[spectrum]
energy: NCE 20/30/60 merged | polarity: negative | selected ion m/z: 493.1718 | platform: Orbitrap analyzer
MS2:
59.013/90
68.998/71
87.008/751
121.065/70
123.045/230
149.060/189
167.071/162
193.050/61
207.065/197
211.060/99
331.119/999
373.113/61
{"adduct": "[M-H]-", "formula": "C24H30O11", "smiles": "CC1C(=O)CC2C(C(=O)OCCc3ccc(O)cc3)=COC(OC3OC(CO)C(O)C(O)C3O)C12", "name": "Syringopicroside", "main_family": "Oleaceae"}
